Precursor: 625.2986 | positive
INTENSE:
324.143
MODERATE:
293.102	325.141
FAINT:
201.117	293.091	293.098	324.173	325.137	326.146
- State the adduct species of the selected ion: [2M+Na]+
- Mass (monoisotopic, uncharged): 301.1539
- Suggest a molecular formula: C15H19N5O2
- Precursor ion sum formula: C30H38N10NaO4+
- RDBE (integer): 9
- Instrument: Bruker timsTOF Pro 2
- CE: 20 eV
- Collision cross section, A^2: 266.3
